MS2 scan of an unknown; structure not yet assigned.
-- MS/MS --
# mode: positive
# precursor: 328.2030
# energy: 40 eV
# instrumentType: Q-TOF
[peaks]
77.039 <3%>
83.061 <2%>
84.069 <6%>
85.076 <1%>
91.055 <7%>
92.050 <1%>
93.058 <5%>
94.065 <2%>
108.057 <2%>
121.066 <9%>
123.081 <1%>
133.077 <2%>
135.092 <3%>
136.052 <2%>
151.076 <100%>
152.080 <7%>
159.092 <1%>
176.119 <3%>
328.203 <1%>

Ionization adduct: [M+H]+. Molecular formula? C19H25N3O2. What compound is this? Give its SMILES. COc1cc(CN2CCN(Cc3ccccn3)CC2)cc(OC)c1. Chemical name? 1-[(3,5-dimethoxyphenyl)methyl]-4-[(pyridin-2-yl)methyl]piperazine.
